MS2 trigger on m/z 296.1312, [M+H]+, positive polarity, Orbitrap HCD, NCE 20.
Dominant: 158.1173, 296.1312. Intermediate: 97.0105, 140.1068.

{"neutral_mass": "295.1242", "formula": "C15H21NO3S", "groups": "carboxylic acid; amide; piperidine; thiophene", "smiles": "O=C(O)CCC1CCN(C(=O)CCc2cccs2)CC1"}
